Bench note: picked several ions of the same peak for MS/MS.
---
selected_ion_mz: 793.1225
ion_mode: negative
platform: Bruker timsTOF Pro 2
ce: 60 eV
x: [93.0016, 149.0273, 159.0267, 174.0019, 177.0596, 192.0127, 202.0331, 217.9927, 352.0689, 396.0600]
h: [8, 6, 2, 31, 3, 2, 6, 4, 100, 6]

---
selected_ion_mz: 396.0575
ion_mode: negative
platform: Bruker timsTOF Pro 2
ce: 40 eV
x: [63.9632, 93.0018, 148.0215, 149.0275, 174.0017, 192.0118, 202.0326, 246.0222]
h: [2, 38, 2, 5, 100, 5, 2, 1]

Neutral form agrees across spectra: 397.0649 from 793.1225 as [2M-H]-, 397.0648 from 396.0575 as [M-H]-.
formula	C17H19NO6S2
fragments	from the [2M-H]- precursor, 352.0689 C16H18NO4S2-; 202.0331 C11H8NOS-; 174.0019 C9H4NOS-; 149.0273 C5H9O3S-; 93.0016 C2H5O2S-
smiles	CC(C(=O)Nc1ccc2sc(C(=O)O)cc2c1)S(=O)(=O)C1CCOCC1
